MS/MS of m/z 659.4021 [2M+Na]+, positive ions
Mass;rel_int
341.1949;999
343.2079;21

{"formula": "C17H26N4O2", "instrument": "Bruker timsTOF Pro 2", "collision_energy": "20 eV", "ccs": "268.7"}
